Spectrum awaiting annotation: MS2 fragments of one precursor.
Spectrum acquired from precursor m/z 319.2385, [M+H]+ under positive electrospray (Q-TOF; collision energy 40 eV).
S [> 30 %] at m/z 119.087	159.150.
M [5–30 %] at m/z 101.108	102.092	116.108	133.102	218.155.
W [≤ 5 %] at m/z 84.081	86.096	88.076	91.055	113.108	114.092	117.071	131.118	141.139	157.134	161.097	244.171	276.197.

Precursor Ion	C19H31N2O2+
Formula	C19H30N2O2
Rdbe	6
Groups	amide, alcohol, tertiary amine, benzene ring
Smiles	Cc1ccc(CCC(=O)N2CCCN(C(C)CO)CC2)c(C)c1
